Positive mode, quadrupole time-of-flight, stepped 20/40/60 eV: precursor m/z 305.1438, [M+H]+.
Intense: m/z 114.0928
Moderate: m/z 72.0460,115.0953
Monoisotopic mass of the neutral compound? 304.1358. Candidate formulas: C16H26Cl2O (+1.5 ppm), C7H22ClFN8S (+1.5 ppm), C15H20N4OS (+2.4 ppm), C12H18F2N4O3 (+6.0 ppm), C17H21ClN2O (+7.5 ppm); 32 CHNOPSFCl formulas within 10 ppm. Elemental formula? C15H20N4OS. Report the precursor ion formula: C15H21N4OS+. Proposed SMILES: Cc1ccc(-c2nnc(SCCCC(=O)N(C)C)[nH]2)cc1. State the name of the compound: N,N-dimethyl-4-{[5-(4-methylphenyl)-4H-1,2,4-triazol-3-yl]sulfanyl}butanamide.
